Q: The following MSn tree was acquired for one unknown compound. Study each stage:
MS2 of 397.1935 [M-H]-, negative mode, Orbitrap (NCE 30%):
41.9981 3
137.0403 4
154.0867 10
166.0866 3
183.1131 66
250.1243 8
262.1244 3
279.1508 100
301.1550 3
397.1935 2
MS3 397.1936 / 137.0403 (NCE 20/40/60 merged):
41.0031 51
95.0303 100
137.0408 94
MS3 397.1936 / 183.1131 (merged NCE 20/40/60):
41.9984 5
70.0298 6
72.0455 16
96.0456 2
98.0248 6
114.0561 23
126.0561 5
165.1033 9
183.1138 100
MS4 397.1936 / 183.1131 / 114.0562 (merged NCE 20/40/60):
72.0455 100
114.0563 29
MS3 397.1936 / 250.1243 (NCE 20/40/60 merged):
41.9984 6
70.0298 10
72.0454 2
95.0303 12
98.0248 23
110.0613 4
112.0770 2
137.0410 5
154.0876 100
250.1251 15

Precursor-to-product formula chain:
C23H26FN2O3-, minus C15H20N2O2 gives C8H6FO-
C23H26FN2O3-, minus C14H11FO gives C9H15N2O2-, minus C4H7N gives C5H8NO2-
C23H26FN2O3-, minus C9H9NO gives C14H17FNO2-
{"formula": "C23H27FN2O3", "smiles": "CC(O)(CNC(=O)C1CCCN(C(=O)Cc2ccccc2)C1)c1ccc(F)cc1"}
